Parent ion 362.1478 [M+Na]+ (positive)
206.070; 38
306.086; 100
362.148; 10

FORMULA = C19H21N3O3
FRAGMENTS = 306.086 C15H13N3NaO3+; 206.070 C11H9N3Na+
GROUPS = ester; benzene ring; pyridine
SMILES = CC(C)(C)OC(=O)CCc1nc(Cc2cccc3cccnc23)no1
INSTRUMENT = Bruker timsTOF Pro 2
COLLISION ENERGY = 20 eV
CCS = 183.1
